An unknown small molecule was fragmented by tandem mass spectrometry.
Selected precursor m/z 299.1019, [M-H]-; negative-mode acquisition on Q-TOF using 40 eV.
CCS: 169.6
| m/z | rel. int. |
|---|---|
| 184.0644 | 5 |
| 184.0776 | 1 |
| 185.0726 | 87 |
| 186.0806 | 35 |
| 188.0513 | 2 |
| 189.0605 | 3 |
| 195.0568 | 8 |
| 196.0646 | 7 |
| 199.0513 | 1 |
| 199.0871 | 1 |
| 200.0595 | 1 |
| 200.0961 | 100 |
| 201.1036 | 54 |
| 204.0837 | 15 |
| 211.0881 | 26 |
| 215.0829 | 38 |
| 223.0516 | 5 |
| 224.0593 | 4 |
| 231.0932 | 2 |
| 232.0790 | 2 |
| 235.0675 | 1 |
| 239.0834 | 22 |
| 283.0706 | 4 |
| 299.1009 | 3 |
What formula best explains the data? C14H15F3N2O2. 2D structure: CC(C)c1ccc2nc(COCC(F)(F)F)[nH]c(=O)c2c1.
